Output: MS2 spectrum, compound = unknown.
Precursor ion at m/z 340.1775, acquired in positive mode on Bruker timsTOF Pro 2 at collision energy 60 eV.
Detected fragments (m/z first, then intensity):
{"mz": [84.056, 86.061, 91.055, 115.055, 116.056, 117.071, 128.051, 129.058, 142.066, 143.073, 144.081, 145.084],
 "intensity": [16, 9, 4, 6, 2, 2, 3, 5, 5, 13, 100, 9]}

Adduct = [M+H]+
Formula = C18H21N5O2
Smiles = Cc1cccc2[nH]cc(CC(=O)N3CCOCC3c3ncnn3C)c12
